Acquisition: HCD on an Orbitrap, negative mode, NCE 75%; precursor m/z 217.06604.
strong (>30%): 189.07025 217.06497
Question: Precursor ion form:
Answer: [M-H]-
Question: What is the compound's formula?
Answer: C16H10O
Question: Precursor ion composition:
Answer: C16H9O-
Question: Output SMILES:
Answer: Oc1ccc2ccc3cccc4ccc1c2c34
Question: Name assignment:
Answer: 1-HYDROXYPYRENE
